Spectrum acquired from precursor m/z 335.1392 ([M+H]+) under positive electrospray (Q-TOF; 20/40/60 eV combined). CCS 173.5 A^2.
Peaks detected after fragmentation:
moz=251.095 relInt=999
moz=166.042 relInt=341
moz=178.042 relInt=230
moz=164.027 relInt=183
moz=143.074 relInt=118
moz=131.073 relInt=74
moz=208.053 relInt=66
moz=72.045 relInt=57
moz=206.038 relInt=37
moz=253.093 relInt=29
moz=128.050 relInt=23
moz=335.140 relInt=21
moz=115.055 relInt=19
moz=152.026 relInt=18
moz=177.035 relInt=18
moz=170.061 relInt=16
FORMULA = C15H19ClN6O
NAME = 2-{5-chloro-1-[(1-methyl-1H-1,2,3,4-tetrazol-5-yl)methyl]-2,3-dihydro-1H-indol-3-yl}-N,N-dimethylacetamide
SMILES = c1cc(Cl)cc2c1N(Cc1nnnn1C)CC2CC(=O)N(C)C
